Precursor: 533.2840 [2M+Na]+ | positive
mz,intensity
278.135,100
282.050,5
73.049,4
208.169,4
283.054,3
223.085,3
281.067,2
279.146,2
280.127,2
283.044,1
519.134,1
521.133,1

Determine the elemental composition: C13H21NO4. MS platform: Bruker timsTOF Pro 2. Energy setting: stepped 20/40/60 eV.
